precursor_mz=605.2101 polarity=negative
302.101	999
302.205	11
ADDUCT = [2M-H]-
FORMULA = C14H16F3NO3
INSTRUMENT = Bruker timsTOF Pro 2
COLLISION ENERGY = 20 eV
CCS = 234.1
